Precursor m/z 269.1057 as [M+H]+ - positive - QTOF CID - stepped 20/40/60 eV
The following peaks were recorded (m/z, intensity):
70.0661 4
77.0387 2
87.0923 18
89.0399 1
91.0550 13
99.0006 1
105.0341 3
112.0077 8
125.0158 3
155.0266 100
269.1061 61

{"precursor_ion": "C13H18ClN2O2+", "fragments": "155.0266 C8H8ClO+, 112.0077 C6H5Cl+, 105.0341 C7H5O+, 91.0550 C7H7+, 87.0923 C4H11N2+, 70.0661 C4H8N+", "formula": "C13H17ClN2O2", "rdbe": "6", "name": "1-(3-aminopyrrolidin-1-yl)-2-(2-chloro-4-methoxyphenyl)ethan-1-one", "smiles": "N1(C(=O)Cc2ccc(OC)cc2Cl)CCC(N)C1"}
